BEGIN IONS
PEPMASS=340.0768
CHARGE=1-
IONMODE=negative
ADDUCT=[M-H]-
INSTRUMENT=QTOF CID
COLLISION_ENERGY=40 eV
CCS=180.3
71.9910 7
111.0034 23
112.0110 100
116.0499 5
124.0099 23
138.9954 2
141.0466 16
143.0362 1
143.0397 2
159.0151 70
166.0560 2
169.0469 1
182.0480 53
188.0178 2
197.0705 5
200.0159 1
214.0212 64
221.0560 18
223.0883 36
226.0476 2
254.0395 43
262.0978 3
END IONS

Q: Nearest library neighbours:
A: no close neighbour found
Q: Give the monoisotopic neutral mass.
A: 341.0834
Q: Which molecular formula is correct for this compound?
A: C17H15N3O3S
Q: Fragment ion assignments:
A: 254.0395 C13H8N3OS-; 112.0110 C4H4N2S-; 111.0034 C4H3N2S-
Q: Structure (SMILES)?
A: C=CCn1cc(C(=O)NCc2nc(C(=O)O)cs2)c2ccccc21
